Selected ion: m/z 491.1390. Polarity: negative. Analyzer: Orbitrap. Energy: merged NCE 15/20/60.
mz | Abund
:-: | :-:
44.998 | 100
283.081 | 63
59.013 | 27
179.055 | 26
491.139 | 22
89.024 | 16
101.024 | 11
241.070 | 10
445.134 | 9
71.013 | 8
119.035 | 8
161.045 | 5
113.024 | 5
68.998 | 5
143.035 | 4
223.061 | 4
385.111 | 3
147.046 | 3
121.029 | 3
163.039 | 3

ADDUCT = [M+HCOO]-
NEUTRAL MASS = 446.1424
FORMULA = C19H26O12
FRAGMENTS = 283.081 C13H15O7-, 59.013 C2H3O2-, 44.998 CHO2-
NP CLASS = Terpenoids > Monoterpenoids
SMILES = COC(=O)C1=COC(OC2OC(CO)C(O)C(O)C2O)C2C(COC(C)=O)=CC(O)C12
NAME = Daphylloside
REPORTED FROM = Galium mollugo, Oldenlandia herbacea, Galium macedonicum and others
